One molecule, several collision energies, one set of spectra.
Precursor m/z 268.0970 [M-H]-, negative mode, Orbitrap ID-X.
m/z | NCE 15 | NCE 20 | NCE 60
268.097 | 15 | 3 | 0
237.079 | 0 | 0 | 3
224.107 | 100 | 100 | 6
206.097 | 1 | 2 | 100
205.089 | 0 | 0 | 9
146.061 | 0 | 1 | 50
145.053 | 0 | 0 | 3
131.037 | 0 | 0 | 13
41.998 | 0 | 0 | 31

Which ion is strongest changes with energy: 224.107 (C15H14NO-) at the low end, 206.097 (C15H12N-) at the high end.
FRAGMENTS	224.107 C15H14NO-; 206.097 C15H12N-; 146.061 C9H8NO-; 131.037 C8H5NO-; 41.998 CNO-
FORMULA	C16H15NO3
SMILES	Cc1cccc(C)c1NC(=O)c1ccccc1C(=O)O
NAME	Ftaxilide
